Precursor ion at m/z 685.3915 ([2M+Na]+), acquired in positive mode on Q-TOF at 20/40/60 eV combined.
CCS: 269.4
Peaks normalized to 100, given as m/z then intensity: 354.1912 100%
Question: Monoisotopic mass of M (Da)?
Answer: 331.2008
Question: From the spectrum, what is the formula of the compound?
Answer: C17H25N5O2
Question: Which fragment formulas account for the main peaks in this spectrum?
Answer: 354.1912 C17H25N5NaO2+
